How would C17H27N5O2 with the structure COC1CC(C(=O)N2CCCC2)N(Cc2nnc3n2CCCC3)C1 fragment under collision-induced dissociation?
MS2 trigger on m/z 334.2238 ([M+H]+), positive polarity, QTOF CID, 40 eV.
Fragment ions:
82.0649 [3] C5H8N+ / 84.0807 [100] C5H10N+ / 112.0757 [2] C6H10NO+ / 114.0915 [9] C6H12NO+ / 136.0873 [81] C7H10N3+
203.1298 [70] C11H15N4+ / 211.1444 [5] C11H19N2O2+ / 235.1552 [7] C12H19N4O+
